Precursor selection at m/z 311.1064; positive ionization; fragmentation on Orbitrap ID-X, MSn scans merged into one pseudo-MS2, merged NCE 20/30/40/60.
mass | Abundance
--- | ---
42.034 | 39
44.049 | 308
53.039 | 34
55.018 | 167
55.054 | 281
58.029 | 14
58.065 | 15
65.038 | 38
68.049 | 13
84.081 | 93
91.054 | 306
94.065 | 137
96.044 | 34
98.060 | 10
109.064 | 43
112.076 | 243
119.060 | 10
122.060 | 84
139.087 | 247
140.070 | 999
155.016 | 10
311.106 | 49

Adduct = [M+H]+
Candidate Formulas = C14H18N2O4S (+1.3 ppm), C17H17F3S (-3.8 ppm), C13H23ClO4S (-4.6 ppm), C11H16F2N2O6 (+4.8 ppm); 31 CHNOPSFCl formulas within 5 ppm
Formula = C14H18N2O4S
Smiles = Cc1ccccc1S(=O)(=O)NC(=O)C1CCN(C)C(=O)C1
